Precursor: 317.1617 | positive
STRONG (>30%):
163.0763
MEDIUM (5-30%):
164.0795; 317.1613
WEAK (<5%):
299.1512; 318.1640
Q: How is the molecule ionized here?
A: [M+H]+
Q: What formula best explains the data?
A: C16H20N4O3
Q: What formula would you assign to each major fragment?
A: 163.0763 C10H11O2+
Q: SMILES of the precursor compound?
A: CCOc1cc(C(=O)NC2CCOC2c2ncn[nH]2)ccc1C
Q: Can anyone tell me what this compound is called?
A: 3-ethoxy-4-methyl-N-[(2R,3S)-2-(1H-1,2,4-triazol-5-yl)oxolan-3-yl]benzamide
Q: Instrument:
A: Bruker timsTOF Pro 2
Q: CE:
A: 20 eV
Q: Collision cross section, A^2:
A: 179.5
